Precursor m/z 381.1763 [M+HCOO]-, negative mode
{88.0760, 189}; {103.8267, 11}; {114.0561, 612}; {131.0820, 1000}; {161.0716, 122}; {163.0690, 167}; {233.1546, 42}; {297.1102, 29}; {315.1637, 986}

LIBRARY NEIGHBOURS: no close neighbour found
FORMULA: C14H23F3N4O2
GROUPS: alcohol, urea, pyrazole, trifluoromethyl
SMILES: Cc1nn(CC(F)(F)F)c(C)c1C(C)NC(=O)NCC(C)(C)O
NAME: 1-{1-[3,5-dimethyl-1-(2,2,2-trifluoroethyl)-1H-pyrazol-4-yl]ethyl}-3-(2-hydroxy-2-methylpropyl)urea
INSTRUMENT: Bruker timsTOF Pro 2
COLLISION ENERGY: 40 eV
CCS: 187.7
